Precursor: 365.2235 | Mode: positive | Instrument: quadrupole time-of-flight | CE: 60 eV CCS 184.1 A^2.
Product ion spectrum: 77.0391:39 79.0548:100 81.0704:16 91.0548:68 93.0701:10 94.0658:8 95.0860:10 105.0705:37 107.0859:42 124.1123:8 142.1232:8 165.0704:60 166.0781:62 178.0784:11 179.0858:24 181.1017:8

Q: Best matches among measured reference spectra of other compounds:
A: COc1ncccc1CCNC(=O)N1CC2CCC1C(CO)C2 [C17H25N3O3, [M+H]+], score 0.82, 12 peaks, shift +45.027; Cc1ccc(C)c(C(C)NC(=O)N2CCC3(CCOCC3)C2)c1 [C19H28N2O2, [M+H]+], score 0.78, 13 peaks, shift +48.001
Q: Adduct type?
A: [M+H]+
Q: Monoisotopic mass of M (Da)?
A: 364.2151
Q: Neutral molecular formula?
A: C23H28N2O2
Q: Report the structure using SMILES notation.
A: O=C(NCCc1cccc(-c2ccccc2)c1)N1CC2CCC1C(CO)C2
